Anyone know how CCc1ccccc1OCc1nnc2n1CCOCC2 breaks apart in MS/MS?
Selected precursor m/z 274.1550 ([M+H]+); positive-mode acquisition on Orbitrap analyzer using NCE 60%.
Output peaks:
- 30-100%: 82.0523 / 122.0711 / 123.0789
- 5-30%: 42.0337 / 54.0336 / 55.0414 / 97.0632 / 124.0867 / 152.0817 / 153.0896
- 0-5%: 56.0367 / 81.0444 / 110.0711 / 125.0945 / 136.0869
